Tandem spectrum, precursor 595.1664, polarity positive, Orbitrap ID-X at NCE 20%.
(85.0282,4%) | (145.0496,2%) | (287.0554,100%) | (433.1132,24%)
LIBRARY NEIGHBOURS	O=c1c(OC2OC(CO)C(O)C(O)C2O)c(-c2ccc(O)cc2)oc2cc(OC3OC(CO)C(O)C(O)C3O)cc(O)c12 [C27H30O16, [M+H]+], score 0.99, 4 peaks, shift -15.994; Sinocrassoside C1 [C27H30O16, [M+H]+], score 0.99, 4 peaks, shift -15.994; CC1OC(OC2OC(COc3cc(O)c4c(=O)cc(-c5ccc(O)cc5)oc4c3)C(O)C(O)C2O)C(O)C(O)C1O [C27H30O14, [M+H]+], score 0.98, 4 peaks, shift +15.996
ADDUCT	[M+H]+
FORMULA	C27H30O15
PRECURSOR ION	C27H31O15+
FRAGMENTS	433.1132 C21H21O10+, 287.0554 C15H11O6+, 85.0282 C4H5O2+
RDBE	13
CLASS	Flavonoid glycosides
SMILES	CC1OC(Oc2cc(O)c3c(=O)c(OC4OC(CO)C(O)C(O)C4O)c(-c4ccc(O)cc4)oc3c2)C(O)C(O)C1O
REPORTED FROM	Vicia faba, Arabidopsis thaliana, Sinocrassula indica, Cleome droserifolia and 7 more
